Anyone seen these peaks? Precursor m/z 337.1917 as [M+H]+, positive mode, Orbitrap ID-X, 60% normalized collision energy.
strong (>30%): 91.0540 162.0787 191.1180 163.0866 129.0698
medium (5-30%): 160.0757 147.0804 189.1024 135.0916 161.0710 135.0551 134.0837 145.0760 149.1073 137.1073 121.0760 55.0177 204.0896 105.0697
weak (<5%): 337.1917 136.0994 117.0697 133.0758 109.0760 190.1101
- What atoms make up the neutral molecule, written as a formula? C21H24N2O2
- Structure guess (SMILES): CCN1C(=O)CCc2cc(NC(=O)CCCc3ccccc3)ccc21
